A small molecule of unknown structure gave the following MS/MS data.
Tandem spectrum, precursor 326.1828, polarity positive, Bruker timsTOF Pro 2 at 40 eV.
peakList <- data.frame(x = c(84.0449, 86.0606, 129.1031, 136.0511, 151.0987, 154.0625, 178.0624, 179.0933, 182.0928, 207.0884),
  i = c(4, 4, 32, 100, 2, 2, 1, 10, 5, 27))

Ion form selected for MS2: [M+H]+
Peak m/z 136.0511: C6H6N3O+
Formula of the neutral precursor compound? C14H23N5O4
Substructure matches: ester; amide; tertiary amine; pyrazole
Which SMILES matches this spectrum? CCOC(=O)c1cnn(C)c1NC(=O)CN(C)CC(=O)N(C)C
